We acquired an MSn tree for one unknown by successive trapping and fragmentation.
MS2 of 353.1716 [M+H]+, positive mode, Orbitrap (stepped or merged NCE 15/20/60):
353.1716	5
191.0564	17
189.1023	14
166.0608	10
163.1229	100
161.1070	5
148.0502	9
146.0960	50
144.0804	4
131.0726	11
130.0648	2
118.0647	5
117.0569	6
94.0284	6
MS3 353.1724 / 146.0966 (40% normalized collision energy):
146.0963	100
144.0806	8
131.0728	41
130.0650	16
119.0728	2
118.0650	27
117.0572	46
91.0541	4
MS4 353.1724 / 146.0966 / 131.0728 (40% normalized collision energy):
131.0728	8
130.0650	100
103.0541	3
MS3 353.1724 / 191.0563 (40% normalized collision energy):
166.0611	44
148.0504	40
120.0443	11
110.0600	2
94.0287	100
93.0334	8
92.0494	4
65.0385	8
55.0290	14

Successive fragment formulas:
C18H21N6O2+, minus C8H9N5O2 gives C10H12N+, minus CH3 gives C9H9N+
C18H21N6O2+, minus C10H14N2 gives C8H7N4O2+
formula	C18H20N6O2
smiles	O=C(NCc1nc(-c2ccco2)n[nH]1)N1CCC(c2ccccn2)CC1
